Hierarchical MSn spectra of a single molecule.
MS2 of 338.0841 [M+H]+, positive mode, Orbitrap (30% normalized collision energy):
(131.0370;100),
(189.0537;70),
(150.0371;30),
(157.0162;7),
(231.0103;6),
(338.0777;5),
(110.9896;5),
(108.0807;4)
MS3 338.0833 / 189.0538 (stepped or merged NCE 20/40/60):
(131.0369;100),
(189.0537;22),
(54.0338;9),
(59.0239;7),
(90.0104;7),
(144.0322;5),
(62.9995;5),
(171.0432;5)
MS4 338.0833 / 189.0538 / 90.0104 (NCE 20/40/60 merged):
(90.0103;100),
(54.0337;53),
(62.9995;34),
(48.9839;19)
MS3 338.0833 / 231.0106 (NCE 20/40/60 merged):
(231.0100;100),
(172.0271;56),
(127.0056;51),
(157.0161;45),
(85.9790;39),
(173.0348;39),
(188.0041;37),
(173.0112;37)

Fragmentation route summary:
C14H17ClN5OS+, minus C8H7NS gives C6H10ClN4O+
C14H17ClN5OS+, minus C7H9N gives C7H8ClN4OS+
Best-fit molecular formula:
C14H16ClN5OS
Write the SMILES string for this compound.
Cc1ccc(NC(=S)NNC(=O)c2c(Cl)c(C)nn2C)cc1
